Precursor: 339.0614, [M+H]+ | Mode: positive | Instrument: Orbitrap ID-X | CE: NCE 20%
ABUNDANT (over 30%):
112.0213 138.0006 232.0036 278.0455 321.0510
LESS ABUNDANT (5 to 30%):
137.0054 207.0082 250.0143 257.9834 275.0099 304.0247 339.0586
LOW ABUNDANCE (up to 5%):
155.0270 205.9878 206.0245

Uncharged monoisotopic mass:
338.0548
Which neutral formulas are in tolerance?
C10H15F5N2OS2 (-1.4 ppm), C15H10ClF3N4 (-1.4 ppm), C12H13F3N2O4S (-2.0 ppm); 61 CHNOPSFCl formulas within 5 ppm
Molecular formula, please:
C12H13F3N2O4S
What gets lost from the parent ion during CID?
H2O (water) to 321.0510
Functional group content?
ester, alcohol, urea, thiophene, trifluoromethyl
Propose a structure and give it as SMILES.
CCOC(=O)C1C(c2cccs2)NC(=O)NC1(O)C(F)(F)F
